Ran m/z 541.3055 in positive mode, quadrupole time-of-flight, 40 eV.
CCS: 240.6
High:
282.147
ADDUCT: [2M+Na]+
FORMULA: C16H21NO2
PRECURSOR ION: C32H42N2NaO4+
FRAGMENTS: 282.147 C16H21NNaO2+
